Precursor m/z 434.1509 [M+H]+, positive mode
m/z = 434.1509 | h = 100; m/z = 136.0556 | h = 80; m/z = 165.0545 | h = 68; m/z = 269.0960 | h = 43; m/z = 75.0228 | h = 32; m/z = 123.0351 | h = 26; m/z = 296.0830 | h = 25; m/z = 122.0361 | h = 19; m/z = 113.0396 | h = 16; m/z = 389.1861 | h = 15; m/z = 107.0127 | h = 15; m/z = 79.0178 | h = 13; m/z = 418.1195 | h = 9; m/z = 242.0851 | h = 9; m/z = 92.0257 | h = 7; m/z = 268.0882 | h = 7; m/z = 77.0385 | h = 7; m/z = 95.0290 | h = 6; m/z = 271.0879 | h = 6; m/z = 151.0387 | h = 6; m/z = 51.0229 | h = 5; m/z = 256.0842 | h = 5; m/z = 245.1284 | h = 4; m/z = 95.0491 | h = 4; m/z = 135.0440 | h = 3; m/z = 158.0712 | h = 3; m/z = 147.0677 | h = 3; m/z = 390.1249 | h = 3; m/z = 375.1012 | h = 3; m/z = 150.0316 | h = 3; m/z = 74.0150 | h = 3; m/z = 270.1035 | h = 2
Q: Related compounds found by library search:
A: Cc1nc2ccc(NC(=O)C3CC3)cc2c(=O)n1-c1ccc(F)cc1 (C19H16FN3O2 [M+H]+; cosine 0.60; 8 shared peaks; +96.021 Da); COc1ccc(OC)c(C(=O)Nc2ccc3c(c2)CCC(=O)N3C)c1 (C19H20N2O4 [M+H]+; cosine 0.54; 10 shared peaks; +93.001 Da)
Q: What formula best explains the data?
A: C24H20FN3O4
Q: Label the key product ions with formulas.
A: 296.0830 C16H11FN3O2+; 165.0545 C9H9O3+; 75.0228 C6H3+
Q: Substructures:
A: amide, methoxy, benzene ring, pyrimidine, aryl fluoride
Q: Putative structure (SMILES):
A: COc1ccc(C(=O)Nc2ccc3nc(C)n(-c4ccc(F)cc4)c(=O)c3c2)c(OC)c1
Q: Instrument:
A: Orbitrap ID-X, MSn scans merged into one pseudo-MS2
Q: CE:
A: stepped or merged NCE 20/40/60
